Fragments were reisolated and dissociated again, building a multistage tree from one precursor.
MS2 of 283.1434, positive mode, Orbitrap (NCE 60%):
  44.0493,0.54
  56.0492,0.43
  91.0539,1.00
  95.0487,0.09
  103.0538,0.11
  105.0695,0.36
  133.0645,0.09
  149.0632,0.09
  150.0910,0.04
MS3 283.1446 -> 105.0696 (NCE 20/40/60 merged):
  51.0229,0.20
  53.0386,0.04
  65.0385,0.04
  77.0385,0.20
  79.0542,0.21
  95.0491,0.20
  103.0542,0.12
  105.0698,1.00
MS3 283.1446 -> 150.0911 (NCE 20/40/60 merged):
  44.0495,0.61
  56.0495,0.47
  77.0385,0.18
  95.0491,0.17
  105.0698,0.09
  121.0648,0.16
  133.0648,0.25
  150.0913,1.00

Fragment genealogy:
C17H19N2O2+ -(C9H10N2O2)-> C8H9+
C17H19N2O2+ -(C8H7NO)-> C9H12NO+
1. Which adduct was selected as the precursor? [M+H]+
2. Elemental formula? C17H18N2O2
3. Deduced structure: c1(CNC(=O)N2CCOc3ccccc3C2)ccccc1
